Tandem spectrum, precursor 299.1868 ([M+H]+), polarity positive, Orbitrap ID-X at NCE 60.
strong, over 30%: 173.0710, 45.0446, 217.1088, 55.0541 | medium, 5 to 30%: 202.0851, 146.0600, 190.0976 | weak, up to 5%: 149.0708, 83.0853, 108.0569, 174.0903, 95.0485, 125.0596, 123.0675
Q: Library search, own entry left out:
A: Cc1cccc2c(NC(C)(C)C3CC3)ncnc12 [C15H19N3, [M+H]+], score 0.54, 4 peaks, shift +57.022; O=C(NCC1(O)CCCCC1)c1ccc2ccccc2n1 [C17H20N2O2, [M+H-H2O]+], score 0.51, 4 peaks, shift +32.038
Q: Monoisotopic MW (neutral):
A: 298.1794
Q: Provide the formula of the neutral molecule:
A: C17H22N4O
Q: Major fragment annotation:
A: 217.1088 C11H13N4O+; 202.0851 C10H10N4O+; 108.0569 C7H8O+; 83.0853 C6H11+; 55.0541 C4H7+
Q: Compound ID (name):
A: VUT-MK142
Q: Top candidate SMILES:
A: COc1ccc(Nc2cc(NC3CCCCC3)ncn2)cc1
